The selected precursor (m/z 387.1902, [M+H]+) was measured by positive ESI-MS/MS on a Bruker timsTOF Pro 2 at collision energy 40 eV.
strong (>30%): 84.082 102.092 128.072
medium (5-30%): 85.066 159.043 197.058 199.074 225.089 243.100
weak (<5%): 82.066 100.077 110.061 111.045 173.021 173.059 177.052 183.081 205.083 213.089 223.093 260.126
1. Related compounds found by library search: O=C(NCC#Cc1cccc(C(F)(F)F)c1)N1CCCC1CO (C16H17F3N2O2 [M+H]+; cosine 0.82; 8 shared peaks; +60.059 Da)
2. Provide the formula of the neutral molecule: C19H25F3N2O3
3. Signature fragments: 84.082 = tetrahydropyridinium (piperidine type)
4. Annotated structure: O=C(NCC1(c2cccc(C(F)(F)F)c2)CCOCC1)N1CCCC(O)C1
